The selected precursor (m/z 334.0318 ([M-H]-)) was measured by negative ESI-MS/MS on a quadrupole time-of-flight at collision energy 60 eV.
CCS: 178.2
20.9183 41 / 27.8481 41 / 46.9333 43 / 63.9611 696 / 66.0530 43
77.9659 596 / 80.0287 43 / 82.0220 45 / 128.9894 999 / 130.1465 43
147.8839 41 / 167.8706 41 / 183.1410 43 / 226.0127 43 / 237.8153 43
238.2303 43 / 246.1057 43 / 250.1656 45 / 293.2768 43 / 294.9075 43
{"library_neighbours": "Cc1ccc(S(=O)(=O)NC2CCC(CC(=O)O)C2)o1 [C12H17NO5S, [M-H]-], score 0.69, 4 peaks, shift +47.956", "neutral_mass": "335.0394", "formula": "C13H15ClFNO4S", "smiles": "CC1CC(C(=O)O)CCN1S(=O)(=O)c1cccc(Cl)c1F"}
